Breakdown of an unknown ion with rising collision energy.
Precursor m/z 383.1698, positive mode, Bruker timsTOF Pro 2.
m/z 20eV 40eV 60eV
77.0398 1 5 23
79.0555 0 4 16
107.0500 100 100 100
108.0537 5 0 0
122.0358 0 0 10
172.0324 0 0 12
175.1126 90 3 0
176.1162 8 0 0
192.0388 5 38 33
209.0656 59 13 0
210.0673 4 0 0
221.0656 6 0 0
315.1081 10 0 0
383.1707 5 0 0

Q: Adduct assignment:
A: [M+H]+
Q: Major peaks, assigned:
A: 315.1081 C13H14F3N4O2+; 209.0656 C6H8F3N4O+; 192.0388 C6H5F3N3O+
Q: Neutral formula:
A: C18H21F3N4O2
Q: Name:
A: 1-{[2-(cyclopentyloxy)phenyl]methyl}-3-[1-(2,2,2-trifluoroethyl)-1H-pyrazol-3-yl]urea
Q: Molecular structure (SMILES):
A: O=C(NCc1ccccc1OC1CCCC1)Nc1ccn(CC(F)(F)F)n1
